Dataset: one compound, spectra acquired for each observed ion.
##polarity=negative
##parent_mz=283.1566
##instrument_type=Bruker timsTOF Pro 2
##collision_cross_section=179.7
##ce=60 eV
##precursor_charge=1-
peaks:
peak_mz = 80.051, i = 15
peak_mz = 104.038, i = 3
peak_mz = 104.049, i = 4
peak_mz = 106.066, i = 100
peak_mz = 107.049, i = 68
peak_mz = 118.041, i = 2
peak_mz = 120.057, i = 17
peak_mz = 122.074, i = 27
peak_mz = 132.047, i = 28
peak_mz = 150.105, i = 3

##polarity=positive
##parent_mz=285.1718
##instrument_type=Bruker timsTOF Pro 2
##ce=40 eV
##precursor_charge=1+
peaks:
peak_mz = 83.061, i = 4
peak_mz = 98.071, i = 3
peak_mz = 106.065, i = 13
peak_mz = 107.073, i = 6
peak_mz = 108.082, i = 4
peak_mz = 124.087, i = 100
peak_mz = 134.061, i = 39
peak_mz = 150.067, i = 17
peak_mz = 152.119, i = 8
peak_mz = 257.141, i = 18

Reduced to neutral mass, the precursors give 284.1639 from 283.1566 as [M-H]-, 284.1645 from 285.1718 as [M+H]+.
{"formula": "C16H20N4O", "fragments": "from the [M+H]+ precursor, 257.141 C14H17N4O+; 150.067 C7H8N3O+; 134.061 C8H8NO+; 124.087 C6H10N3+; 106.065 C7H8N+", "smiles": "Cc1ccc(CC(=O)Nc2cc(C3CCC3)nn2C)cn1"}
